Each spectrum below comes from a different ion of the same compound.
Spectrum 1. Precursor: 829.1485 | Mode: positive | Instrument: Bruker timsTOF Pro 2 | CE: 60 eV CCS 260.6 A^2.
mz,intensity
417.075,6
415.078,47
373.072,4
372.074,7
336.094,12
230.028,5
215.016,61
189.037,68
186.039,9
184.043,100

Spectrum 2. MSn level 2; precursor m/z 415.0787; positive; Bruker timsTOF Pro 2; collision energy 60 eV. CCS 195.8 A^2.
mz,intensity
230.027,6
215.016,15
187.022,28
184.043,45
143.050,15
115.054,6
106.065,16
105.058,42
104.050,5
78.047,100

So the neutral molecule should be 414.0706 from 829.1485 as [2M+H]+; 414.0714 from 415.0787 as [M+H]+.
1. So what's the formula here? C20H18N2O4S2
2. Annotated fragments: from the [M+H]+ precursor, 187.022 C11H7OS+, 184.043 C8H10NO2S+, 106.065 C7H8N+, 105.058 C7H7N+, 78.047 C6H6+
3. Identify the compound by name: N-[(3-methanesulfonamidophenyl)methyl]-4H-thieno[3,2-c]chromene-2-carboxamide
4. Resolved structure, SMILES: CS(=O)(=O)Nc1cccc(CNC(=O)c2cc3c(s2)-c2ccccc2OC3)c1
